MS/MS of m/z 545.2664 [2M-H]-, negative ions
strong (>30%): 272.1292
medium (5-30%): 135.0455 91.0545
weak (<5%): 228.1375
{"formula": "C16H19NO3", "precursor_ion": "C32H37N2O6-", "rdbe": "8", "smiles": "O=C(Cc1cccc(C(=O)O)c1)NCC1(C2CC2)CC1", "instrument": "Bruker timsTOF Pro 2", "collision_energy": "20/40/60 eV combined", "ccs": "230.1"}
